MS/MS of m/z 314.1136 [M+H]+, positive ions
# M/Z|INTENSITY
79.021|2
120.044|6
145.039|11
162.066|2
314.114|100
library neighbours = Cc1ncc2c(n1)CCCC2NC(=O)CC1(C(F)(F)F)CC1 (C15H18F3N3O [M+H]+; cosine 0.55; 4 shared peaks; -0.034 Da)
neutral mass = 313.1063
formula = C16H15N3O4
precursor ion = C16H16N3O4+
class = Phenylpropanoids and polyketides / Depsides and depsidones
smiles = NC(N)=Nc1ccc(C(=O)Oc2ccc(CC(=O)O)cc2)cc1
instrument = Orbitrap ID-X
collision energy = NCE 20%
